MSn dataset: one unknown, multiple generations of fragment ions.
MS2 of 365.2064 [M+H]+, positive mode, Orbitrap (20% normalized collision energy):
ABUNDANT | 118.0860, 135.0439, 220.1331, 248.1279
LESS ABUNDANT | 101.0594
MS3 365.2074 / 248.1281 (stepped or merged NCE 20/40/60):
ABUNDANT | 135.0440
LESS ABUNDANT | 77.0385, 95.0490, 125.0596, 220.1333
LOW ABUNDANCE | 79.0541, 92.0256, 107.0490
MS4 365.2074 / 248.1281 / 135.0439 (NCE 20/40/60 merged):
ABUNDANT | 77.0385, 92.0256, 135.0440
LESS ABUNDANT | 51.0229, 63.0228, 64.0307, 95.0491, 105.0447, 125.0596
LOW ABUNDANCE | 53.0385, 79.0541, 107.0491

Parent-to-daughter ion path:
C19H29N2O5+, minus C5H11NO2 gives C14H18NO3+, minus C6H11NO gives C8H7O2+
Formula: C19H28N2O5
Smiles: COC(=O)CCCNC(=O)C(CC(C)C)NC(=O)c1ccc(OC)cc1
